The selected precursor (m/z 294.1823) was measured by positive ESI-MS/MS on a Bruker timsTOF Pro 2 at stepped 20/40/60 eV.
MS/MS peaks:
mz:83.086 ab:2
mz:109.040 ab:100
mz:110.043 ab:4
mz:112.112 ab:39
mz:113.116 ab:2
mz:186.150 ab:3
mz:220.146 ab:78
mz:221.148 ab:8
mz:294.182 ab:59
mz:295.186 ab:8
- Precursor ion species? [M+H]+
- Top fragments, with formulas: 220.146 C12H18N3O+, 112.112 C7H14N+, 109.040 C5H5N2O+
- Neutral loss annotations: C3H6O2 (C3H6O2 (methyl acetate or propionic acid)) to 220.146
- Elemental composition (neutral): C15H23N3O3
- Ring/double-bond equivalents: 6
- Does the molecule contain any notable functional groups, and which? ester, amide, pyrrolidine, pyrazole
- Structure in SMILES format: C1CN(C(=O)c2cc(C)n[nH]2)CC1(C(=O)OCC)C(C)C
- State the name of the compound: ethyl 1-(3-methyl-1H-pyrazole-5-carbonyl)-3-(propan-2-yl)pyrrolidine-3-carboxylate
